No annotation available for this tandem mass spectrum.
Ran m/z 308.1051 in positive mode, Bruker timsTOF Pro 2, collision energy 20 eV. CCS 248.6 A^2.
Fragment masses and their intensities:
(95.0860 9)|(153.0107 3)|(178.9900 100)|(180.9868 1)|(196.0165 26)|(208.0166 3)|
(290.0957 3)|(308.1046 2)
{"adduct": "[M+H]+", "precursor_ion": "C16H19ClNO3+", "formula": "C16H18ClNO3", "smiles": "O=C(NCCC1(CO)CCC1)c1ccc(Cl)c2occc12", "name": "7-chloro-N-{2-[1-(hydroxymethyl)cyclobutyl]ethyl}-1-benzofuran-4-carboxamide"}
